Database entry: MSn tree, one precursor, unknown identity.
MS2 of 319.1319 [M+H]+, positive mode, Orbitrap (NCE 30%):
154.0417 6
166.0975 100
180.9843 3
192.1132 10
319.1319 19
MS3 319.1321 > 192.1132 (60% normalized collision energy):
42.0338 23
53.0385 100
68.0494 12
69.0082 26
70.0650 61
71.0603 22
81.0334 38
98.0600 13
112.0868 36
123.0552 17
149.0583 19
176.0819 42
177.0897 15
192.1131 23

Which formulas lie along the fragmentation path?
C16H20ClN4O+ -(C6H6ClN)-> C10H14N3O+
{"formula": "C16H19ClN4O", "smiles": "CCc1cc(=O)nc(N2CCN(c3ccccc3Cl)CC2)[nH]1"}
